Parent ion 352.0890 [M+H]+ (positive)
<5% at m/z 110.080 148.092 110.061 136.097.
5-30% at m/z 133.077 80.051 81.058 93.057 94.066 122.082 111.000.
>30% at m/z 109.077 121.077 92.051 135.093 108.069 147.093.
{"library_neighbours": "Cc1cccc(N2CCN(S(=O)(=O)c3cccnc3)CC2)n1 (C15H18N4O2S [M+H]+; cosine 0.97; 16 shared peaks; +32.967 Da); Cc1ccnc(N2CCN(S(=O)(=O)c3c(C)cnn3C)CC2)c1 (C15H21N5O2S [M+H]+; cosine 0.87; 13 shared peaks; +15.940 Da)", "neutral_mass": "351.0808", "candidate_formulas": "C24H14ClN (+0.7 ppm), C16H18ClN3O2S (+2.6 ppm), C15H18N3O3PS (+3.1 ppm), C25H9N3 (+5.9 ppm), C13H22ClN3O2S2 (-7.0 ppm); 106 CHNOPSFCl formulas within 10 ppm", "formula": "C16H18ClN3O2S", "fragments": "147.093 C9H11N2+, 133.077 C8H9N2+, 109.077 C6H9N2+, 108.069 C6H8N2+, 92.051 C6H6N+", "groups": "sulfonamide; benzene ring; pyridine; piperazine; aryl chloride", "smiles": "Cc1cccc(N2CCN(S(=O)(=O)c3ccc(Cl)cc3)CC2)n1", "instrument": "Bruker timsTOF Pro 2", "collision_energy": "60 eV", "ccs": "177.4"}
